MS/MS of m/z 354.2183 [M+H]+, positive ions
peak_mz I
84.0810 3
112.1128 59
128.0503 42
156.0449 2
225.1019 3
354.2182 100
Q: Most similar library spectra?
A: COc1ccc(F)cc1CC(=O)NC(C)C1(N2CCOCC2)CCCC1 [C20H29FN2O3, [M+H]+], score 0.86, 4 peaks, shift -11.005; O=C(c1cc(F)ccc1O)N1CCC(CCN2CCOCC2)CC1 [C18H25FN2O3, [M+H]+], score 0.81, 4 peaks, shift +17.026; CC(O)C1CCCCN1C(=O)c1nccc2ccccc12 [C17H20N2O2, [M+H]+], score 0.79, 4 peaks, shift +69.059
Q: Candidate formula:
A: C21H27N3O2
Q: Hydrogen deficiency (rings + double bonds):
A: 10
Q: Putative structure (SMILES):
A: O=C(c1nccc2ccccc12)N1CCC(OCCN2CCCCC2)C1
Q: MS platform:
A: Bruker timsTOF Pro 2
Q: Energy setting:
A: stepped 20/40/60 eV
Q: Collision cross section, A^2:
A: 179.8
